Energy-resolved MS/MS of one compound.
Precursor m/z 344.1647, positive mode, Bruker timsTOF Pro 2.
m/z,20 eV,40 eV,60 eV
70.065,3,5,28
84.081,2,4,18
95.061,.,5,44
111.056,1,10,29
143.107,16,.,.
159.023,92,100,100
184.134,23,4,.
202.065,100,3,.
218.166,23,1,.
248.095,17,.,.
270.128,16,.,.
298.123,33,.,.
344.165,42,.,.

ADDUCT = [M+H]+
FRAGMENTS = 298.123 C13H20N3O3S+; 270.128 C12H20N3O2S+; 248.095 C10H18NO4S+; 184.134 C10H18NO2+; 143.107 C8H15O2+; 95.061 C5H7N2+; 84.081 C5H10N+; 70.065 C4H8N+
FORMULA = C15H25N3O4S
SMILES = C1(C(=O)OCC)CCC(C)N(S(=O)(=O)c2cnn(C)c2C)C1C
